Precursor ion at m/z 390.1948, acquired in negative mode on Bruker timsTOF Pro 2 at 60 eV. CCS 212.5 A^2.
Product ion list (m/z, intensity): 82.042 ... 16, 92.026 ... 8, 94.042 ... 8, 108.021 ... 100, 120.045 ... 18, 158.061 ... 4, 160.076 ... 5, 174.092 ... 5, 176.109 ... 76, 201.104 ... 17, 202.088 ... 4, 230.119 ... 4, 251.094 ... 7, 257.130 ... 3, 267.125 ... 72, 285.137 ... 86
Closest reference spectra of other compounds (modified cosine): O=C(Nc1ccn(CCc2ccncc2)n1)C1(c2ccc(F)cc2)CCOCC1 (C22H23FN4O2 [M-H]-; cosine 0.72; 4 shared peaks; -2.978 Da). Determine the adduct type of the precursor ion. [M-H]-. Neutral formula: C22H25N5O2. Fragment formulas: 285.137 C15H17N4O2-; 176.109 C11H14NO-; 108.021 C4H2N3O-. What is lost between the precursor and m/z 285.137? C7H7N. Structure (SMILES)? CC1(C)CCc2[nH]c(=O)c(C(=O)Nc3ccn(CCc4ccncc4)n3)cc2C1.
